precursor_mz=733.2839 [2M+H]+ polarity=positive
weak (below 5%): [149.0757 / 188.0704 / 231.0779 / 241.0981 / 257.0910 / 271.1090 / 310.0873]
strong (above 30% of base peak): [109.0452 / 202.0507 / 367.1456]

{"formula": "C21H19FN2O3", "smiles": "C=CCN(Cc1ccccc1F)C(=O)c1ccc(N2C(=O)CCC2=O)cc1", "instrument": "Bruker timsTOF Pro 2", "collision_energy": "60 eV", "ccs": "268.1"}
